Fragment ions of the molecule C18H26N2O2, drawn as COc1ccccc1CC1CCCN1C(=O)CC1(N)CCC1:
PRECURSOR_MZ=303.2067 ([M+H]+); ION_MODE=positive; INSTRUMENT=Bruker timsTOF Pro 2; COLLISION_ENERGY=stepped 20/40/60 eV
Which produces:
| m/z | rel. int. | ion |
|---|---|---|
| 91.055 | 51 | C7H7+ |
| 121.066 | 58 | C8H9O+ |
| 175.113 | 10 | C12H15O+ |
| 192.139 | 36 | C12H18NO+ |
| 218.119 | 100 | C13H16NO2+ |
| 234.150 | 58 | C14H20NO2+ |
| 286.181 | 72 | C18H24NO2+ |
| 303.207 | 78 | C18H27N2O2+ |
